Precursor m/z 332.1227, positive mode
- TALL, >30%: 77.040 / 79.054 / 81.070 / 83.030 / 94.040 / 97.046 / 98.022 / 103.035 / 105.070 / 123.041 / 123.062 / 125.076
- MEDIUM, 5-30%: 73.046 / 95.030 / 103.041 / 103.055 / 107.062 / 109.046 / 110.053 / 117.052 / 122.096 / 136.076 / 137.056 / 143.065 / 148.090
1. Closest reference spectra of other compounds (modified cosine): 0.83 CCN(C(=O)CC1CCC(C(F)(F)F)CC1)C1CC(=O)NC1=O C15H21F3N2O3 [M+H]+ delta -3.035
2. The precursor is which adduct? [M+H]+
3. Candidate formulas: C14H16F3N3O3 (+3.2 ppm), C12H13F4N7 (-4.3 ppm), C22H15F2N (-5.5 ppm), C9H17ClF3N7O (+5.7 ppm), C14H19ClF5N (+8.5 ppm); 58 CHNOPSFCl formulas within 10 ppm
4. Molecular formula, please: C14H16F3N3O3
5. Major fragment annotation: 125.076 C8H10F+; 123.041 C5H6F3+; 103.035 C5H5F2+
6. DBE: 7
7. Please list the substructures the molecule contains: carboxylic acid, amide, trifluoromethyl
8. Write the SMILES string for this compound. n1cc(C(=O)O)ncc1C(=O)NC(C1CCCCC1)C(F)(F)F
9. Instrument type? Bruker timsTOF Pro 2
10. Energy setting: 60 eV
11. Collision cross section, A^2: 183.8
